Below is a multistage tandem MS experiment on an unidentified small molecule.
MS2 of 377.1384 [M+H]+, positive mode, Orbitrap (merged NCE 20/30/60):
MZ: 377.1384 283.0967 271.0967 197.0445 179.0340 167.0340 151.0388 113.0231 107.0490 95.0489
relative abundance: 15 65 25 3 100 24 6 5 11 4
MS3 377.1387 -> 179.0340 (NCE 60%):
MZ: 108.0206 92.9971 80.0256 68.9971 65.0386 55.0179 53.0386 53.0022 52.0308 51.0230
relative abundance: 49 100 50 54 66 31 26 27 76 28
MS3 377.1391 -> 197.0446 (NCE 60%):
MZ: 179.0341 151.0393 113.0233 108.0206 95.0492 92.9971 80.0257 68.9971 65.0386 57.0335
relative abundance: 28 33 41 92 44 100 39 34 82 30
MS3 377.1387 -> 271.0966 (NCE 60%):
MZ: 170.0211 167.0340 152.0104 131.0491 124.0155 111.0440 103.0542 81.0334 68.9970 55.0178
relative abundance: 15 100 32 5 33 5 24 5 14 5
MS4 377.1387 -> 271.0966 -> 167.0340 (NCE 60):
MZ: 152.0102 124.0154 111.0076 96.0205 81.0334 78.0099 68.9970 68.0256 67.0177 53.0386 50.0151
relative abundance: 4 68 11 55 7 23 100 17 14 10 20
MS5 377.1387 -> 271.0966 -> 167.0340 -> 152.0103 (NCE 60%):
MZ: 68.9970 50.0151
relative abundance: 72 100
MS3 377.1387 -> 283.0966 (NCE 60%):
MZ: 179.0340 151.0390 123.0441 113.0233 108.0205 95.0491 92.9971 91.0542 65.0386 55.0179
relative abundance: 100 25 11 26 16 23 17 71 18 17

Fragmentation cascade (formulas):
C23H21O5+ -(C14H14O)-> C9H7O4+
C23H21O5+ -(C7H6O)-> C16H15O4+ -(C8H8)-> C8H7O4+ -(CH3)-> C7H4O4+
C23H21O5+ -(C6H6O)-> C17H15O4+
1. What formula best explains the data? C23H20O5
2. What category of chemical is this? Phenylpropanoids and polyketides > Diarylheptanoids > Linear diarylheptanoids
3. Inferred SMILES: COc1cc(O)c(Cc2ccccc2O)c(O)c1C(=O)C=Cc1ccccc1
